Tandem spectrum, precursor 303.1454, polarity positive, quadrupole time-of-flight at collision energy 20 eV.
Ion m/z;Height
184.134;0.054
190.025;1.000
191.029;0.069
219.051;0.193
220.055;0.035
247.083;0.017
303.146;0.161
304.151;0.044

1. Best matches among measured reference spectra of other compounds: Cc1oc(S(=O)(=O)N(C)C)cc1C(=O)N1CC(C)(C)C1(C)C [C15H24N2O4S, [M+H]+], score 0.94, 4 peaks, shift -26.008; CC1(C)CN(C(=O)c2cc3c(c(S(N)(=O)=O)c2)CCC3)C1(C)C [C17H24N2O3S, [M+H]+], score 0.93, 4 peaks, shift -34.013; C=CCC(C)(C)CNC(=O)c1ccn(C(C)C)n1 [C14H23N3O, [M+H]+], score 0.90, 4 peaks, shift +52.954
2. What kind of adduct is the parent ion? [M+H]+
3. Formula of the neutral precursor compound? C15H18N4O3
4. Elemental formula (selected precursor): C15H19N4O3+
5. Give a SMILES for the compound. CC1(C)CN(C(=O)c2cnc3[nH]c(=O)[nH]c(=O)c3c2)C1(C)C
